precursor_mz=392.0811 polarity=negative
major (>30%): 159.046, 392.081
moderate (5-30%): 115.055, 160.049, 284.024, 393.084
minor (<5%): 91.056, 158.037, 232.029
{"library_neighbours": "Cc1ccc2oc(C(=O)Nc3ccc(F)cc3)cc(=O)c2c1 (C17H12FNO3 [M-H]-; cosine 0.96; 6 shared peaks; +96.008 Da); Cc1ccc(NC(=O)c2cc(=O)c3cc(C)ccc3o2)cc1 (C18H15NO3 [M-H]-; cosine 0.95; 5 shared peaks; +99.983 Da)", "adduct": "[M-H]-", "neutral_mass": "393.0880", "formula": "C21H16ClN3O3", "fragments": "232.029 C11H7ClN3O-, 159.046 C10H7O2-, 115.055 C9H7-", "groups": "amide, benzene ring, pyrazole, aryl chloride", "name": "N-{1-[(4-chlorophenyl)methyl]-1H-pyrazol-5-yl}-6-methyl-4-oxo-4H-chromene-2-carboxamide", "smiles": "Cc1ccc2oc(C(=O)Nc3ccnn3Cc3ccc(Cl)cc3)cc(=O)c2c1", "instrument": "Bruker timsTOF Pro 2", "collision_energy": "20/40/60 eV combined", "ccs": "197.5"}
